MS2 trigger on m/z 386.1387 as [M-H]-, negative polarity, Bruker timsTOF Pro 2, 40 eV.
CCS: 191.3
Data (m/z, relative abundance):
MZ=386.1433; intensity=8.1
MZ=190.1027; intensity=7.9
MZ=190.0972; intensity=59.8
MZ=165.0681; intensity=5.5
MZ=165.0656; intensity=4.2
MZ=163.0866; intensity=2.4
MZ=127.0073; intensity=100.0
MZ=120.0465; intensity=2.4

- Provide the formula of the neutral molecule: C19H22ClN5O2
- Putative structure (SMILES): CN(C)c1ccnc(C(=O)N2CCCC(C(=O)Nc3ccc(Cl)cn3)C2)c1
